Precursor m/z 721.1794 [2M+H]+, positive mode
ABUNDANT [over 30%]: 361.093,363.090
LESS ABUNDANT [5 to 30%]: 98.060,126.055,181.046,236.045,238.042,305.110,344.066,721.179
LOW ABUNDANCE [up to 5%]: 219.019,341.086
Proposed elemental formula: C16H16ClF3N2O2. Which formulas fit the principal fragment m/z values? 344.066 C16H14ClF3NO2+; 126.055 C6H8NO2+; 98.060 C5H8NO+. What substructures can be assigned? amide, lactam, benzene ring, trifluoromethyl, aryl chloride. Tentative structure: O=C1CC(C(=O)NC2(c3cc(C(F)(F)F)ccc3Cl)CC2)CCN1. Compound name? N-{1-[2-chloro-5-(trifluoromethyl)phenyl]cyclopropyl}-2-oxopiperidine-4-carboxamide. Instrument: Bruker timsTOF Pro 2. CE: stepped 20/40/60 eV. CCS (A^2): 240.7.
